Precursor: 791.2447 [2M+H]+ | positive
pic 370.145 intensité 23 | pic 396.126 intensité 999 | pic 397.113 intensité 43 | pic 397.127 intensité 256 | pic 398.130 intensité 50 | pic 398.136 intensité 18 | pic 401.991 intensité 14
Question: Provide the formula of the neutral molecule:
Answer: C22H21NO4S
Question: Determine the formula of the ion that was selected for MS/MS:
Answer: C44H43N2O8S2+
Question: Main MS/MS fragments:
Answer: 396.126 C22H22NO4S+
Question: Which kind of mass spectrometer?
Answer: Bruker timsTOF Pro 2
Question: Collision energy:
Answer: 20 eV
Question: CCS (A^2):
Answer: 272.3
